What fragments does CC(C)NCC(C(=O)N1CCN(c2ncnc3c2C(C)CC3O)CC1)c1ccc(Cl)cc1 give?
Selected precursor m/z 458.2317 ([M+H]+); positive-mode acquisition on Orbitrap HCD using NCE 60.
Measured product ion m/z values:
low abundance	165.102; 216.137
less abundant	125.015 [C7H6Cl+]; 150.103 [C8H12N3+]; 192.113 [C10H14N3O+]; 176.119 [C10H14N3+]; 68.049 [C4H6N+]; 200.118 [C12H14N3+]
abundant	72.081 [C4H10N+]; 217.145 [C12H17N4+]; 174.103 [C10H12N3+]; 235.156 [C12H19N4O+]
